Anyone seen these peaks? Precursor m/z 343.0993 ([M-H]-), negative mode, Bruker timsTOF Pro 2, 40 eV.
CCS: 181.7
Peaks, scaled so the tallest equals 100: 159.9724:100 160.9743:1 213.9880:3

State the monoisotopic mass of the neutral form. 344.1058. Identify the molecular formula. C16H22Cl2N2O2. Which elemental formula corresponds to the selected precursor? C16H21Cl2N2O2-. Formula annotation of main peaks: 159.9724 C6H4Cl2N-. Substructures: amide, alcohol, tertiary amine, benzene ring, aryl chloride. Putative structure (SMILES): C(C1CCCC1O)N(C)C(C)C(=O)Nc1cc(Cl)ccc1Cl.
